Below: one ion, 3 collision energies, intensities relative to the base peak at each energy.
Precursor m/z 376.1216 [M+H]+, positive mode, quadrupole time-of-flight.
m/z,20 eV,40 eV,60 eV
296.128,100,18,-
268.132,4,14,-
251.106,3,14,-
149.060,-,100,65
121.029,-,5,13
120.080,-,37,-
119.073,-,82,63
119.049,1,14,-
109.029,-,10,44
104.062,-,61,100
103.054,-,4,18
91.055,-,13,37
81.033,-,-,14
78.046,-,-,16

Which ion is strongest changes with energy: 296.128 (C18H18NO3+) at the low end, 104.062 (C8H8+) at the high end.
- Peak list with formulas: 296.128 C18H18NO3+; 268.132 C17H18NO2+; 251.106 C17H15O2+; 149.060 C9H9O2+; 121.029 C7H5O2+; 120.080 C8H10N+; 119.073 C8H9N+; 119.049 C8H7O+
- From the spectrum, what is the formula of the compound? C19H21NO5S
- Structure, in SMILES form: c1ccc2c(c1)OC(C)C(C(=O)NCc1ccc(CS(C)(=O)=O)cc1)O2
